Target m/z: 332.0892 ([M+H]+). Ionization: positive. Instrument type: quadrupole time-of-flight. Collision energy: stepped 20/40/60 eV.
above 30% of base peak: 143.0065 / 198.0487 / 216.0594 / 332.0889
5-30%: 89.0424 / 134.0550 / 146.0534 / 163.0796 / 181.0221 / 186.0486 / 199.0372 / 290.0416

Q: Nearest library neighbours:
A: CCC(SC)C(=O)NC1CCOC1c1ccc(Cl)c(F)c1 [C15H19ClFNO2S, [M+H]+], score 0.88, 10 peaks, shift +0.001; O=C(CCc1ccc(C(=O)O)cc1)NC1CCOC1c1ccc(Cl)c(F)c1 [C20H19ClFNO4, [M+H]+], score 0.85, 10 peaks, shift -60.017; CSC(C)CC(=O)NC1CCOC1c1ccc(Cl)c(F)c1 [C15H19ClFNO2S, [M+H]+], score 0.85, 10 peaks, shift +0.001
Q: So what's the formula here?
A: C15H19ClFNO2S
Q: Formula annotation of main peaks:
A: 216.0594 C10H12ClFNO+; 198.0487 C10H10ClFN+; 186.0486 C9H10ClFN+; 146.0534 C10H7F+; 143.0065 C7H5ClF+
Q: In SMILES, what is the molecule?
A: CC(C)SCC(=O)NC1CCOC1c1ccc(Cl)c(F)c1
